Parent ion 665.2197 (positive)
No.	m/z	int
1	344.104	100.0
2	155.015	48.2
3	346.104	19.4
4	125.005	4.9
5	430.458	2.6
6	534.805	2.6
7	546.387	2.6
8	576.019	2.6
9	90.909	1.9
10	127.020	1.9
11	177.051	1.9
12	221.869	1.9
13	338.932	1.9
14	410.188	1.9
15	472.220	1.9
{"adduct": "[2M+Na]+", "formula": "C15H19N3O3S", "rdbe": "8", "smiles": "COCc1ccsc1C(=O)NC(C)(c1noc(C)n1)C1CC1", "instrument": "Bruker timsTOF Pro 2", "collision_energy": "60 eV", "ccs": "243.4"}
